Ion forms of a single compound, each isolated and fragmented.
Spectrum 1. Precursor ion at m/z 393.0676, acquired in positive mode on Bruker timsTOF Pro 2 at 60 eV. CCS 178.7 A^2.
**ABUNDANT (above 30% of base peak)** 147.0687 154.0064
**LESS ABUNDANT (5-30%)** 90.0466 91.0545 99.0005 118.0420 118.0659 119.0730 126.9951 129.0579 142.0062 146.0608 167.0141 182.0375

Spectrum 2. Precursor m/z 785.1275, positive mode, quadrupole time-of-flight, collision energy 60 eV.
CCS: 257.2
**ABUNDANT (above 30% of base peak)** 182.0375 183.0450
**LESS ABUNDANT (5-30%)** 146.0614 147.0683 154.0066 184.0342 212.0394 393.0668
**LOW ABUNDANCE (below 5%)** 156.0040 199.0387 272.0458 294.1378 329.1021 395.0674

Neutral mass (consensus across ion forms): 392.0603 from 393.0676 as [M+H]+, 392.0601 from 785.1275 as [2M+H]+
formula: C18H17ClN2O4S
fragments: from the [M+H]+ precursor, 182.0375 C9H9ClNO+, 154.0064 C7H5ClNO+, 146.0608 C9H8NO+, 126.9951 C6H4ClO+, 118.0659 C8H8N+
smiles: c1(S(=O)(=O)N2CC(C)Oc3c(Cl)cccc32)ccc2c(c1)C(=O)NCC2
